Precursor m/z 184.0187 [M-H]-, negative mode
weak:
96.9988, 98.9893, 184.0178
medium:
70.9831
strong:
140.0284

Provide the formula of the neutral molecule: C6H7N3O2S
The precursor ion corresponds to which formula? C6H6N3O2S-
Assigned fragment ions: 140.0284 C5H6N3S-
Key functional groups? carboxylic acid, thioether
Compound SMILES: O=C(O)C1CSc2cnnn2C1
Which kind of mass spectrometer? Orbitrap ID-X
Collision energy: 15% (normalized)
